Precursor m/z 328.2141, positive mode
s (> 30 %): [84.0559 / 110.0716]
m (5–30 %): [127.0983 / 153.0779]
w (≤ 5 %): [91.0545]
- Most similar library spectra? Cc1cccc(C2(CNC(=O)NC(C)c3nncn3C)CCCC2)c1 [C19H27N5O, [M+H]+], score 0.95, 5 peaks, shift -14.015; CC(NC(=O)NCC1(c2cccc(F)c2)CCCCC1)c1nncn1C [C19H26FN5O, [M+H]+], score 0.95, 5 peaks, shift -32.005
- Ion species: [M+H]+
- Neutral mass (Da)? 327.2059
- Composition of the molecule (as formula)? C18H25N5O
- What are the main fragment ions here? 153.0779 C6H9N4O+, 127.0983 C5H11N4+, 110.0716 C5H8N3+, 91.0545 C7H7+, 84.0559 C3H6N3+
- Enter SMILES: CC(NC(=O)NC1CCC(c2ccccc2)CC1)c1nncn1C
- MS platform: Bruker timsTOF Pro 2
- Collision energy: 40 eV
- Collision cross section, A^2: 192.4
